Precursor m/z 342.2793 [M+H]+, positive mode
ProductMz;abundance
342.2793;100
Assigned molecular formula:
C23H35NO
MS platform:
Orbitrap ID-X
CE:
NCE 20
